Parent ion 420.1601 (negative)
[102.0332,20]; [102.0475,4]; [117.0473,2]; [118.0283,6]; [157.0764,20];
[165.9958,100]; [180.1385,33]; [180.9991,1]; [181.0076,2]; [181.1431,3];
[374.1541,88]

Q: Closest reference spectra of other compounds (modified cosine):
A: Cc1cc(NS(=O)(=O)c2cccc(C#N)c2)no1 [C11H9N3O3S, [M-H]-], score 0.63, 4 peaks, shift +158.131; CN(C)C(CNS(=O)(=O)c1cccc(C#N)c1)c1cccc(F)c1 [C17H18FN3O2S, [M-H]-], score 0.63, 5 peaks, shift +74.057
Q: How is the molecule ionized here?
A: [M+HCOO]-
Q: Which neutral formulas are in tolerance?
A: C19H25N3O3S (+0.6 ppm), C18H30ClNO3S (-4.3 ppm), C12H28ClFN5O3P (+4.4 ppm), C16H27Cl2N5O (+7.0 ppm), C15H27ClN5O2P (+7.5 ppm); 80 CHNOPSFCl formulas within 10 ppm
Q: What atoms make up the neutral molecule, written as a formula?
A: C19H25N3O3S
Q: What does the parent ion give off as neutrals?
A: CH2O2 (formic acid from the adduct) to 374.1541
Q: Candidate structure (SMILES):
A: N#Cc1ccccc1S(=O)(=O)N1CCCC(C(=O)NC2CCCCC2)C1
Q: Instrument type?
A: Bruker timsTOF Pro 2
Q: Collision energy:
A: 40 eV
Q: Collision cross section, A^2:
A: 197.6
